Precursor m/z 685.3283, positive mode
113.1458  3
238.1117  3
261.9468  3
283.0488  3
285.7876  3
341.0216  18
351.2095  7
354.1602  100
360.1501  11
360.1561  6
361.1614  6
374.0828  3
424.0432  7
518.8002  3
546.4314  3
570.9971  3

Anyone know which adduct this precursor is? [2M+Na]+
State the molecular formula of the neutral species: C18H22FN3O2
Give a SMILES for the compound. c12c(F)cccc1OCC2NC(=O)c1cnn(CC(C)C)c1CC
Which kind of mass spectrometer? Bruker timsTOF Pro 2
Energy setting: 60 eV
Collision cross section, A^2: 258.8
